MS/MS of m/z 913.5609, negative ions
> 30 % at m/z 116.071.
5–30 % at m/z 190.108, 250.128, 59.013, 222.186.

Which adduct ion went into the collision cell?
[M+HCOO]-
What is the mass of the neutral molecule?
868.5660
Molecular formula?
C46H80N2O13
Key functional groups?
lactone; ketone; alcohol; methoxy; tertiary amine; piperidine
Name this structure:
Tilmicosin
Putative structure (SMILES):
CCC1OC(=O)CC(O)C(C)C(OC2OC(C)C(O)C(N(C)C)C2O)C(CCN2CC(C)CC(C)C2)CC(C)C(=O)C=CC(C)=CC1COC1OC(C)C(O)C(OC)C1OC
MS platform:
Orbitrap ID-X
Which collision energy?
NCE 15/20/60 merged
